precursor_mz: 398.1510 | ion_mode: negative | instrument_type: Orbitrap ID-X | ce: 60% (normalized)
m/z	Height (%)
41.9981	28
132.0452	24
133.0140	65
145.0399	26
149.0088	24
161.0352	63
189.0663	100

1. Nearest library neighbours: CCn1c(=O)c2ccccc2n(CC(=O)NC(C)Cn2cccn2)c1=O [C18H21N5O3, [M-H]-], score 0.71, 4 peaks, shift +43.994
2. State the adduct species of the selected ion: [M-H]-
3. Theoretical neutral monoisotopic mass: 399.1594
4. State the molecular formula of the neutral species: C21H22FN3O4
5. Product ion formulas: 189.0663 C10H9N2O2-, 161.0352 C8H5N2O2-, 145.0399 C8H5N2O-, 132.0452 C8H6NO-, 41.9981 CNO-
6. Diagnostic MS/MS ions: 41.9981 = cyanate
7. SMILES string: CCn1c(=O)c2ccccc2n(CC(=O)NC(C)c2cc(F)ccc2OC)c1=O
